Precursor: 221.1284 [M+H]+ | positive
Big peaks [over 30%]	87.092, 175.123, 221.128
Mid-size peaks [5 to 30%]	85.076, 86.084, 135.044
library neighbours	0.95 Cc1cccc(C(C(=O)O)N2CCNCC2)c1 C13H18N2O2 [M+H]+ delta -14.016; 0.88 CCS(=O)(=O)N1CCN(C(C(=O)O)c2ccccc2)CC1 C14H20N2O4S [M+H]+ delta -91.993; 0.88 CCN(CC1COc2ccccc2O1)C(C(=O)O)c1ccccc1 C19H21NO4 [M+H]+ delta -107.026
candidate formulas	C12H16N2O2 (-0.2 ppm), C7H17ClN6 (+3.6 ppm)
formula	C12H16N2O2
fragments	175.123 C11H15N2+, 135.044 C8H7O2+, 87.092 C4H11N2+, 86.084 C4H10N2+, 85.076 C4H9N2+
neutral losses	CH2O2 (formic acid (or H2O + CO)) to 175.123
smiles	C(C(=O)O)(c1ccccc1)N1CCNCC1
instrument	Orbitrap ID-X
collision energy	NCE 20%
